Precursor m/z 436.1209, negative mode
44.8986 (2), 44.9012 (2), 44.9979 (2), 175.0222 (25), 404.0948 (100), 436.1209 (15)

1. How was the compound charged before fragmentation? [M-H]-
2. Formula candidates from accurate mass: C13H24F4N5O3PS (+1.9 ppm), C24H23NO5S (-3.5 ppm), C13H29Cl2N5O5S (+3.5 ppm); 111 CHNOPSFCl formulas within 5 ppm
3. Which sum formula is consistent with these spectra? C24H23NO5S
4. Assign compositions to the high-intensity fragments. 404.0948 C23H18NO4S-; 175.0222 C10H7OS-
5. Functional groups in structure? carboxylic acid, methoxy, benzene ring, thiophene
6. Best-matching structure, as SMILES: c1ccc(-c2nc(CCOc3ccc(CC(OC)C(=O)O)c4sccc34)c(C)o2)cc1
7. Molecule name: Aleglitazar
8. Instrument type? Orbitrap ID-X
9. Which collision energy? 20% (normalized)
